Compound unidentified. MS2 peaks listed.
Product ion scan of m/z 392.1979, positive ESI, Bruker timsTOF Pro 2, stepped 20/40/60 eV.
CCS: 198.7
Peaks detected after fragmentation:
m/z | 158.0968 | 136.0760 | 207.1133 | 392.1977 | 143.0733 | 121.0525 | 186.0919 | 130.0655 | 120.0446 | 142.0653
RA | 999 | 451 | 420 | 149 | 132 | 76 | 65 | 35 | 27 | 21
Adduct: [M+H]+
Formula: C23H25N3O3
Smiles: CCc1cccc2c(CC(=O)NC3CCN(c4ccccc4OC)C3=O)c[nH]c12
